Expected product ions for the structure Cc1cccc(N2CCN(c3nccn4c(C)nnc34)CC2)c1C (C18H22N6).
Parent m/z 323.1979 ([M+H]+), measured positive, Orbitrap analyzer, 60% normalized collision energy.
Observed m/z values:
above 30% of base peak: m/z 176.0931	135.0663	133.0885
5-30%: m/z 108.0554	148.1119	132.0807	94.0398	149.0820	202.1087	81.0445
below 5%: m/z 126.0660	131.0728	146.0964	105.0697	67.0289	134.0584
